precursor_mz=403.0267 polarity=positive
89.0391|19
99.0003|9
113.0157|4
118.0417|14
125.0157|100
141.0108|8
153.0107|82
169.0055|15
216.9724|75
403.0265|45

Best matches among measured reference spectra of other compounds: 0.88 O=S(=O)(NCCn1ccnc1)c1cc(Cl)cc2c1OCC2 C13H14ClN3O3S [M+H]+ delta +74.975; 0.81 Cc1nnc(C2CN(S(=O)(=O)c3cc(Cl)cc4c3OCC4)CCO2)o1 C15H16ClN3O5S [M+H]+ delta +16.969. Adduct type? [M+H]+. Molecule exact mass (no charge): 402.0190. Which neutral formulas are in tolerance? C17H11ClN4O4S (+1.2 ppm), C11H9F2N8O3PS (-7.4 ppm), C21H11N2O3PS (-8.4 ppm); 266 CHNOPSFCl formulas within 10 ppm. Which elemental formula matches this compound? C17H11ClN4O4S. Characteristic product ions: 125.0157 = chlorobenzyl. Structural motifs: nitrile; sulfonamide; benzene ring; aryl chloride. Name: 5-chloro-N-[5-(3-cyanophenyl)-1,3,4-oxadiazol-2-yl]-2,3-dihydro-1-benzofuran-7-sulfonamide. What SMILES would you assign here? C(#N)c1cccc(-c2nnc(NS(=O)(=O)c3cc(Cl)cc4c3OCC4)o2)c1. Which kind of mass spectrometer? Bruker timsTOF Pro 2. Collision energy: stepped 20/40/60 eV. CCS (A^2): 196.2.
